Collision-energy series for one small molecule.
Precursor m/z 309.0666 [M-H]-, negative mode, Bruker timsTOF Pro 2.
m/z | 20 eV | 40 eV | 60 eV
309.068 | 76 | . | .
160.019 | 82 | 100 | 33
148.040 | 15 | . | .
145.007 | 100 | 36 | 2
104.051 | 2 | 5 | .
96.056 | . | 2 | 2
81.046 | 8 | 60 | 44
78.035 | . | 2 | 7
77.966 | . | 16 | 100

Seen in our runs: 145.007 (C4H5N2O2S-) tops the low-energy scan, 77.966 (NO2S-) tops the high-energy scan.
formula: C12H14N4O4S
smiles: Cn1nccc1S(=O)(=O)NC(Cc1ccncc1)C(=O)O
name: 2-(1-methyl-1H-pyrazole-5-sulfonamido)-3-(pyridin-4-yl)propanoic acid
